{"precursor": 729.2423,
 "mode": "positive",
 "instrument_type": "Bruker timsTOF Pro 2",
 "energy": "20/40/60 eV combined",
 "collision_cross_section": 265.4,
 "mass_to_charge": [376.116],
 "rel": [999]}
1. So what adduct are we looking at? [2M+Na]+
2. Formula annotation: C20H19NO5
3. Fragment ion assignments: 376.116 C20H19NNaO5+
